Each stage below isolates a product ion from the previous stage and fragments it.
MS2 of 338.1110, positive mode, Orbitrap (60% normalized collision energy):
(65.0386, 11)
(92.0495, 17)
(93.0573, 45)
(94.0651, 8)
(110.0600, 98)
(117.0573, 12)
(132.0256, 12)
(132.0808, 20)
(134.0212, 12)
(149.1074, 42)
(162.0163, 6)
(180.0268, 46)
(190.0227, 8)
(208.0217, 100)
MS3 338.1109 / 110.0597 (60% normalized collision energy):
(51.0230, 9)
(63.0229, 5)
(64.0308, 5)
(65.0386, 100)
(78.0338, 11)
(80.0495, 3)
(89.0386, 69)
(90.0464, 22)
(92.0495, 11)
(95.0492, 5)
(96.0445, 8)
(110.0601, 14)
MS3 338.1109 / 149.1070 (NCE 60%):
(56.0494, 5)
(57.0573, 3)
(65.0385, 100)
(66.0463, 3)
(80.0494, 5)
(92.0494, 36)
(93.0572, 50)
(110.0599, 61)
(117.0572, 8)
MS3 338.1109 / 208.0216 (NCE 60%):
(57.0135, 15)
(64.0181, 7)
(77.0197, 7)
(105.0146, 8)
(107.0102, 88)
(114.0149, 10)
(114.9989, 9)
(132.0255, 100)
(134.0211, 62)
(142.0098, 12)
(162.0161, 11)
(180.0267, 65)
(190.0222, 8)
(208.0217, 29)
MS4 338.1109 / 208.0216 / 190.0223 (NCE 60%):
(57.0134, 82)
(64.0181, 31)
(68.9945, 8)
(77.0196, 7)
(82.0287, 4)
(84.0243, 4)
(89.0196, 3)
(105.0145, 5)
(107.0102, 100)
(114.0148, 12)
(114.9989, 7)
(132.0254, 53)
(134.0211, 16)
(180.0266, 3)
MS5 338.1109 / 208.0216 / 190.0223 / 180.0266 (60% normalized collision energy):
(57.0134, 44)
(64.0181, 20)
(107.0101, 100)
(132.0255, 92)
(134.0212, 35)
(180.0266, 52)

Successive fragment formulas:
C16H15F3N3O2+, minus C7H2F3NO2 gives C9H13N2+
C16H15F3N3O2+, minus C6H11FN2 gives C10H4F2NO2+
ADDUCT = [M+H]+
FORMULA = C16H14F3N3O2
SMILES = O=C(c1cc(C(F)(F)F)c[nH]c1=O)N(Cc1ccccn1)C1CC1
